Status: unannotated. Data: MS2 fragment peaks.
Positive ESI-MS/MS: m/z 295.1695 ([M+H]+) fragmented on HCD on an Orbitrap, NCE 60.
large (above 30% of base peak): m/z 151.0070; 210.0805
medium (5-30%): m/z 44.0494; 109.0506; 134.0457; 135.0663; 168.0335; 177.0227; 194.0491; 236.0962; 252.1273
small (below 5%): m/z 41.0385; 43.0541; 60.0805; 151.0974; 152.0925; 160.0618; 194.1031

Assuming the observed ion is [M+H]+, M is 295.1695 - 1.0073 = 294.1622 Da.
A 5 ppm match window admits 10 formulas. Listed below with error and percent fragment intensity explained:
C12H24ClFN4O -0.1 ppm, 83%
C11H24FN4O2P +0.5 ppm, 22%
C13H22N6S -1.5 ppm, 99%
C14H28Cl2N2 -2.5 ppm, 83%
Evidence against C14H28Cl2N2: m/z 160.0618 is matched only by C7H6N5+ from C13H22N6S.
Result: C13H22N6S explains the most MS/MS signal at -1.5 ppm, RDBE 6.
Assign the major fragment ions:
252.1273 C11H18N5S+, loss of C2H5N
236.0962 C10H14N5S+, loss of C3H9N
210.0805 C8H12N5S+, loss of C5H11N
194.0491 C7H8N5S+, loss of C6H15N
177.0227 C7H5N4S+, loss of C6H18N2
160.0618 C7H6N5+, loss of C6H17NS
44.0494 C2H6N+, loss of C11H17N5S
Solution: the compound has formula C13H22N6S and SMILES CCCNc1nc(SCCC)nc2c1cnn2CCN.
